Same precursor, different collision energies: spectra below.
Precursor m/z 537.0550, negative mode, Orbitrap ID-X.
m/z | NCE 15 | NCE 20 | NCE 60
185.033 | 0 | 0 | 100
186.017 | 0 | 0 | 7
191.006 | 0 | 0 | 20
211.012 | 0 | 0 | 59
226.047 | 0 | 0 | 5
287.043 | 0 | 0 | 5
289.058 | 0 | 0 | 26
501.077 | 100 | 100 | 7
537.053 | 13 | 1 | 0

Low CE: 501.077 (C24H11F6N4O2-) most intense. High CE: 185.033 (C8H4F3N2-) most intense.
How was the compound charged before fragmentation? [M+Cl]-. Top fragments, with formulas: 501.077 C24H11F6N4O2-, 211.012 C9H2F3N2O-, 191.006 C9HF2N2O-, 185.033 C8H4F3N2-. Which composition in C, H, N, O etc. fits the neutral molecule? C24H12F6N4O2. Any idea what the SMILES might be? N#Cc1ccc(NC(=O)c2cccc(C(=O)Nc3ccc(C#N)c(C(F)(F)F)c3)c2)cc1C(F)(F)F. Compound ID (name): DJ-V-159.
